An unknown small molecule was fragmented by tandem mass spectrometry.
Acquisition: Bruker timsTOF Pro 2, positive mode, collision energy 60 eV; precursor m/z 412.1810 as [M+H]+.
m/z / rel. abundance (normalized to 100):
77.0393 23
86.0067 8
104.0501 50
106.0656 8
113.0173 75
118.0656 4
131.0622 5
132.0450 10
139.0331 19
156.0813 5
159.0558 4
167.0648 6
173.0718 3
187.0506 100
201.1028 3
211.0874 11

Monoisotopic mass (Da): 411.1729. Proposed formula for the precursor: C21H26N5O2S+. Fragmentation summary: 211.0874 C13H11N2O+; 187.0506 C10H7N2O2+; 139.0331 C6H7N2S+; 113.0173 C4H5N2S+; 77.0393 C6H5+. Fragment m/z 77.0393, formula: C6H5+. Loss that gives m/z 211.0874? C8H15N3OS. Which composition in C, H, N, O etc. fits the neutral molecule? C21H25N5O2S. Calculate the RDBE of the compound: 12. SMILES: CCCOc1cn(-c2ccccc2)nc1C(=O)NC1CCN(c2nccs2)CC1.
